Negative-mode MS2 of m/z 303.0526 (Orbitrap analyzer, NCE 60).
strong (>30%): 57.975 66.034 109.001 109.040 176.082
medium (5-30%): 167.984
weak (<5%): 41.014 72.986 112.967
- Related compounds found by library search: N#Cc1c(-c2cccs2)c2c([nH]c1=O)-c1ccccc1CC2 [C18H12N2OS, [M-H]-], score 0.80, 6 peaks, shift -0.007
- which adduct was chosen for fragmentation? [M-H]-
- Deduce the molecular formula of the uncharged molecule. C11H11F3N4OS
- Loss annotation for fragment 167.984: C8H9NO
- Proposed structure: O=C(CCCn1cccc1)Nc1nnc(C(F)(F)F)s1
